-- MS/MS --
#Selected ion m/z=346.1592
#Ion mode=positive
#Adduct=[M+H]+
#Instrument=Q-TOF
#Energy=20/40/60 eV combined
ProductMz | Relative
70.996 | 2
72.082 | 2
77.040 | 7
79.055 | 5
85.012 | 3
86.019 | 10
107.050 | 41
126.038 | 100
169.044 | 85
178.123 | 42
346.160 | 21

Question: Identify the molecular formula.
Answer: C18H23N3O2S
Question: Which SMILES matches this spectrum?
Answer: Cc1nc(CNC(=O)N2Cc3ccccc3OC(C)(C)C2)sc1C
